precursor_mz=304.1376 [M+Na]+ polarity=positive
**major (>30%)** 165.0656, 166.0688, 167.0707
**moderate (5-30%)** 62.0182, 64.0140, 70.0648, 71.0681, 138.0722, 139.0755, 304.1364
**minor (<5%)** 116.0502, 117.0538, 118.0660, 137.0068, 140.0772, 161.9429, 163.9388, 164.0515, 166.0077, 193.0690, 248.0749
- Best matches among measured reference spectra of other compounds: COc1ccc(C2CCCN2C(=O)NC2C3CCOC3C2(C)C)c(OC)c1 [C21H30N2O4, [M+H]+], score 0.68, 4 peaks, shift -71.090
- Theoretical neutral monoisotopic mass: 281.1488
- Candidate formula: C12H19N5O3
- Give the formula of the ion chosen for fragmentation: C12H19N5NaO3+
- Proposed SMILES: CC(C)(C)n1nnc(C(=O)N2CCCCC2C(=O)O)n1
- Instrument: Orbitrap ID-X
- Which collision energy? NCE 30%
